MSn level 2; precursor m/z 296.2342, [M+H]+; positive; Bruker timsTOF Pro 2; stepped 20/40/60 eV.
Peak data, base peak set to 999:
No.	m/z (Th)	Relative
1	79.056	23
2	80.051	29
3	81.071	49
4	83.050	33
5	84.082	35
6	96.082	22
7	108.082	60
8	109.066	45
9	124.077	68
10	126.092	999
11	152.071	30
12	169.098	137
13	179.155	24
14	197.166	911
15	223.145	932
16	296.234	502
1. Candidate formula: C16H29N3O2
2. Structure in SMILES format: CC(C)CNC(=O)N1CCCC(CC(=O)NCC2CC2)C1
